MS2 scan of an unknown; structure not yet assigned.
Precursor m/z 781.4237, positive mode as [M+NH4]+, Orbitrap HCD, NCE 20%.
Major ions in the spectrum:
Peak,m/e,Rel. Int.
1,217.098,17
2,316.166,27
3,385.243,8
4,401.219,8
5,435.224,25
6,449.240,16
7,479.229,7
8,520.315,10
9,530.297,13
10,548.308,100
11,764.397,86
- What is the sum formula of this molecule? C39H53N7O9
- What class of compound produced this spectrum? Amino acids, peptides, and analogues
- Key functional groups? lactam; phenol; alcohol; benzene ring; pyrrolidine
- Putative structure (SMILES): CCC(C)C1NC(=O)C2CCCN2C(=O)C(C(C)C)NC(=O)c2ccccc2NC(=O)C(Cc2ccc(O)cc2)NC(=O)C(C)NC(=O)C(C(C)O)NC1=O
